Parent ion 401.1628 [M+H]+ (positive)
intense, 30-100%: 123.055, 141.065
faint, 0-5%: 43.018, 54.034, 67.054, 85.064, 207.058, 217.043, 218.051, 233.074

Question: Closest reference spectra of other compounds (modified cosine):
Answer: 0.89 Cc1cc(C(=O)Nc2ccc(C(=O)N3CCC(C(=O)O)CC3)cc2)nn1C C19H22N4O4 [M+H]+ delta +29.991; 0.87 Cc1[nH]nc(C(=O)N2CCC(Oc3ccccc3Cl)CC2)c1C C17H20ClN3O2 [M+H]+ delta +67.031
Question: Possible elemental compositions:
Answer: C13H26F5N2O4P (+1.2 ppm), C9H24ClF3N8O4 (-1.5 ppm), C15H31Cl2N4O2P (-1.6 ppm), C14H29ClN4O5S (+2.0 ppm), C20H24N4O3S (-3.5 ppm); 63 CHNOPSFCl formulas within 5 ppm
Question: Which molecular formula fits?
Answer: C20H24N4O3S
Question: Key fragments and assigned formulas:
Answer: 123.055 C6H7N2O+
Question: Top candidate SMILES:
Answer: c1cc(OC)c2nc(N(CC3CCCO3)C(=O)c3cc(C)n(C)n3)sc2c1C
Question: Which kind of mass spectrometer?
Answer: Orbitrap ID-X
Question: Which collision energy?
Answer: 60% (normalized)
